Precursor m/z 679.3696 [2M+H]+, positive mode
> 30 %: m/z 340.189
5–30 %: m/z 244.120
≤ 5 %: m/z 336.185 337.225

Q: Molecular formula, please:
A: C17H21N7O
Q: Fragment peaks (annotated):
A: 340.189 C17H22N7O+; 244.120 C12H14N5O+
Q: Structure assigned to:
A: 4-(1-{5,7-dimethyl-[1,2,4]triazolo[1,5-a]pyrimidine-2-carbonyl}pyrrolidin-2-yl)-1,3-dimethyl-1H-pyrazole
Q: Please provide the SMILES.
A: Cc1cc(C)n2nc(C(=O)N3CCCC3c3cn(C)nc3C)nc2n1
Q: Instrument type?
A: Bruker timsTOF Pro 2
Q: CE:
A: 20 eV
Q: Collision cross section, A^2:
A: 252.2
